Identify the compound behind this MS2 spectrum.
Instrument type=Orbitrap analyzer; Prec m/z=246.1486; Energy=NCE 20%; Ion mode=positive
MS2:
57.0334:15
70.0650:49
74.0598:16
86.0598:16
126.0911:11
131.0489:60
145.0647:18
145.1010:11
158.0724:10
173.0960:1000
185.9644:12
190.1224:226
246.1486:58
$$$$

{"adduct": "[M+H]+", "neutral_mass": "245.1416", "fragments": "190.1224 C12H16NO+; 173.0960 C12H13O+; 131.0489 C9H7O+; 70.0650 C4H8N+", "formula": "C15H19NO2", "rdbe": "7", "class": "Organoheterocyclic compounds > Coumarans", "name": "Tasimelteon", "smiles": "CCC(=O)NCC1CC1c1cccc2c1CCO2"}
